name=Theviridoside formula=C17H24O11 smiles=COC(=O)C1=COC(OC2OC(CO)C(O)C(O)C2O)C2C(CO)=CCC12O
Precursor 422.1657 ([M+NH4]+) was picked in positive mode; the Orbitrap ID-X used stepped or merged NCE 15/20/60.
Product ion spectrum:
BIG PEAKS (>30%): 119.0490 147.0440 189.0547 207.0653 225.0762 | MID-SIZE PEAKS (5-30%): 91.0540 129.0334 161.0598 165.0547 175.0392 179.0705 191.0551
